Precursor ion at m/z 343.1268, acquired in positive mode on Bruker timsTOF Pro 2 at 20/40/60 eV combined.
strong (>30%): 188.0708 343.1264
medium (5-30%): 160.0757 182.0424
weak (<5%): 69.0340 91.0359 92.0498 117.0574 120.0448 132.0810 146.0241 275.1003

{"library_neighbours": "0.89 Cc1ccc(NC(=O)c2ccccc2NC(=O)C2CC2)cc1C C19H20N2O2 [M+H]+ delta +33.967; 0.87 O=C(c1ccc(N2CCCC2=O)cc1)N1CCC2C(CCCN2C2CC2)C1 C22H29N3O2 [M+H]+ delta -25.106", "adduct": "[M+H]+", "neutral_mass": "342.1191", "formula": "C16H17F3N2O3", "fragments": "188.0708 C11H10NO2+, 182.0424 C6H7F3NO2+, 160.0757 C10H10NO+, 120.0448 C7H6NO+, 92.0498 C6H6N+, 69.0340 C4H5O+", "groups": "amide; alcohol; benzene ring; pyrrolidine; trifluoromethyl", "smiles": "O=C(Nc1cccc(C(=O)N2CCC(O)(C(F)(F)F)C2)c1)C1CC1", "name": "N-{3-[3-hydroxy-3-(trifluoromethyl)pyrrolidine-1-carbonyl]phenyl}cyclopropanecarboxamide"}
